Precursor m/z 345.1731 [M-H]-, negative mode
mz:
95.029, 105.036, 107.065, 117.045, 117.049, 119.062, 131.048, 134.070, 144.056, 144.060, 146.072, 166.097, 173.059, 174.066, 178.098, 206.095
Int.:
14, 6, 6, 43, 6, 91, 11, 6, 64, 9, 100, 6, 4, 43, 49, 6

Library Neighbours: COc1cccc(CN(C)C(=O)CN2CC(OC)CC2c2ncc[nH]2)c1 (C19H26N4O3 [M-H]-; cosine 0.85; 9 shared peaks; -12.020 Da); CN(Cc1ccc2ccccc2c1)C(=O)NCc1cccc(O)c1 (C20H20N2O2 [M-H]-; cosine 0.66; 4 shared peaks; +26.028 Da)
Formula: C18H23FN4O2
Precursor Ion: C18H22FN4O2-
Name: N-[(2-fluorophenyl)methyl]-2-[(4R)-2-(1H-imidazol-2-yl)-4-methoxypyrrolidin-1-yl]-N-methylacetamide
Smiles: COC1CC(c2ncc[nH]2)N(CC(=O)N(C)Cc2ccccc2F)C1
Instrument: Bruker timsTOF Pro 2
Collision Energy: 40 eV
Ccs: 180.0
